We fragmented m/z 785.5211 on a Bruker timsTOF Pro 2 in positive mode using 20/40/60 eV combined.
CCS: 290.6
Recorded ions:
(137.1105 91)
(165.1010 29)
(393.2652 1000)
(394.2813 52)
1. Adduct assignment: [2M+H]+
2. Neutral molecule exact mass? 392.2576
3. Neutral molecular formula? C24H32N4O
4. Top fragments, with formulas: 393.2652 C24H33N4O+
5. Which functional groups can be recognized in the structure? amide; benzene ring; indole; piperidine; pyrazole
6. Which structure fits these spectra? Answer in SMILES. CCc1cccc2c(C3CCN(C(=O)Cc4c(C)nn(CC)c4C)CC3)c[nH]c12
